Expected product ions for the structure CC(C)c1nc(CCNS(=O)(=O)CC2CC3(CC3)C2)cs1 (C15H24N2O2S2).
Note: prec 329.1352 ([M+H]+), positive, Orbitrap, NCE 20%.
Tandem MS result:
67.0541[14];93.0698[4];95.0854[75];124.1119[2];142.0685[7];154.0684[4];169.0795[6];171.0951[4];
233.0415[10];248.1466[2];265.1735[8];329.1352[100]
